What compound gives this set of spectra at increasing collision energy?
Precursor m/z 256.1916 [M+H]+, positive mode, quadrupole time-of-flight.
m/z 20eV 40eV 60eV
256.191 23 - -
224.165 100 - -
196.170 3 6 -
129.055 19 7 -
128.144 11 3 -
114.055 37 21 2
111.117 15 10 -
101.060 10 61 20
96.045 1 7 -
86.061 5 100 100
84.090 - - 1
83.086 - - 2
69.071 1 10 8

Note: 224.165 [C13H22NO2+] is the top peak at low CE, replaced by 86.061 [C4H8NO+] once the energy is high.
FORMULA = C14H25NO3
SMILES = COC(=O)CCCC(=O)NC1CCC(C)(C)CC1
